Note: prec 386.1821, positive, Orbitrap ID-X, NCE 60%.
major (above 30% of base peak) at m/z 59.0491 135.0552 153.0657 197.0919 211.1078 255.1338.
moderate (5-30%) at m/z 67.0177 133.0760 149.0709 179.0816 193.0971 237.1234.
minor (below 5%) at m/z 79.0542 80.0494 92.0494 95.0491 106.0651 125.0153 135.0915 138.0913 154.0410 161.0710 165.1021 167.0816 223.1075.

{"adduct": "[M+H]+", "formula": "C19H23N5O4", "smiles": "COCCn1nc(C(=O)N2CC(=O)Nc3cnccc32)c2c1C(C)OC(C)C2"}
